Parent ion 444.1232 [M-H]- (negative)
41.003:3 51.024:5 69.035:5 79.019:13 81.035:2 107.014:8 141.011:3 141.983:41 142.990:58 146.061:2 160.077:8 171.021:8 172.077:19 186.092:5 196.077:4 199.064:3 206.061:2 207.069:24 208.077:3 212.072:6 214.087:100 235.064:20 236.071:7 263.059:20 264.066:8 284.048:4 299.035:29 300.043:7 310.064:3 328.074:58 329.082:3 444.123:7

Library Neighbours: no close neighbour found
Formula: C23H24ClNO6
Precursor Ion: C23H23ClNO6-
Smiles: CCOc1cc(C2C3=C(CCCC3=O)NC3=C2C(=O)CCC3)cc(Cl)c1OCC(=O)O
Instrument: Orbitrap ID-X, MSn scans merged into one pseudo-MS2
Collision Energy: NCE 20/40/45/60 merged
